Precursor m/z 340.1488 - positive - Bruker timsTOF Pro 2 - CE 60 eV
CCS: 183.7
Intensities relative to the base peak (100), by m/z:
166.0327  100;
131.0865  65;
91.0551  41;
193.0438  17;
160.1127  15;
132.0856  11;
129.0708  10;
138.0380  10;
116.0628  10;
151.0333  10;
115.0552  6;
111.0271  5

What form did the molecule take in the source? [M+H]+. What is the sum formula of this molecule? C19H21N3OS. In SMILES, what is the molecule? Cc1sc2nc(CN3Cc4ccccc4CC3C)[nH]c(=O)c2c1C.
